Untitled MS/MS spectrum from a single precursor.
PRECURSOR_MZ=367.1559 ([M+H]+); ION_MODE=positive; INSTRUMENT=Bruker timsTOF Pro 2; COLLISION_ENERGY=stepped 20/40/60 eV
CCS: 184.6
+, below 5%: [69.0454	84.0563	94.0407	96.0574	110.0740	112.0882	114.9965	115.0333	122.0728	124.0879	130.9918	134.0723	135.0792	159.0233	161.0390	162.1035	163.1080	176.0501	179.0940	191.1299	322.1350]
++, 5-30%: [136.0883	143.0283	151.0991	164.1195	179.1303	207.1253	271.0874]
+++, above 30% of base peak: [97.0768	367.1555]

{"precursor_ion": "C15H23N6O3S+", "fragments": "164.1195 C9H14N3+, 143.0283 C5H7N2OS+, 97.0768 C5H9N2+", "formula": "C15H22N6O3S", "groups": "lactam; sulfonamide; imidazole; pyrazole", "smiles": "CCn1cncc1S(=O)(=O)NC1CCCN(c2ccnn2CC)C1=O"}
